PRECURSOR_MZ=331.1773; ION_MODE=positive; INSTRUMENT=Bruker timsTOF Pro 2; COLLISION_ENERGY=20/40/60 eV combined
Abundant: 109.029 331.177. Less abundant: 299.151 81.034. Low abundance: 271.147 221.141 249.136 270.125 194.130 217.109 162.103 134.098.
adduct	[M+H]+
formula	C17H22N4O3
smiles	COCc1n[nH]c(C2CN(C(=O)c3coc(C)c3)CC2C2CC2)n1
